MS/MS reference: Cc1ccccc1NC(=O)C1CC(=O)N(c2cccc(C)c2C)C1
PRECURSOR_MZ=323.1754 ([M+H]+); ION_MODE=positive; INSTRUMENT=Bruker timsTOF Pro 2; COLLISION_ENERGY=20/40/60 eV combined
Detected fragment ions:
77.039[29]
79.054[30]
91.055[25]
103.055[24]
105.070[113]
134.097[1000]
188.108[25]
190.087[59]
323.176[194]
CCS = 181.7
